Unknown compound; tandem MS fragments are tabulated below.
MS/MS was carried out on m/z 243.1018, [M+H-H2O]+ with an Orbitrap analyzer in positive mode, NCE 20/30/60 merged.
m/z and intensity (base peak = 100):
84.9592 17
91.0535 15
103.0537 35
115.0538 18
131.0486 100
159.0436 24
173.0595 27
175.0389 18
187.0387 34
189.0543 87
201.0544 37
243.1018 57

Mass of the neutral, [M+H-H2O]+ basis: 243.1018 + 17.0033 = 260.1051 Da
Within 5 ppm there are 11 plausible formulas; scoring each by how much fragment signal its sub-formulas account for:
C7H18ClFN4O3 -0.2 ppm, 64%
C6H18FN4O4P +0.5 ppm, 96%
C15H16O4 +0.9 ppm, 96%
C8H16N6O2S -1.8 ppm, 67%
Parsimony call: C15H16O4 (+0.9 ppm, RDBE 8) beats C6H18FN4O4P, which covers the fragments equally but needs more heteroatom kinds.
Main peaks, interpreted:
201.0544 C12H9O3+, loss of C3H6
189.0543 C11H9O3+, loss of C4H6
187.0387 C11H7O3+, loss of C4H8
131.0486 C9H7O+, loss of C6H8O2
103.0537 C8H7+, loss of C7H8O3
Proposed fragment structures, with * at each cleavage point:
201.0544 *C(*)Cc1c(OC)ccc2ccc(=O)oc12
189.0543 *Cc1c(OC)ccc2ccc(=O)oc12
187.0387 *Cc1c(OC)ccc2ccc(=O)oc12
Our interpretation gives Meranzin (C15H16O4): COc1ccc2ccc(=O)oc2c1CC1OC1(C)C
Pathway, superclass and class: Shikimates and Phenylpropanoids; Coumarins; Simple coumarins
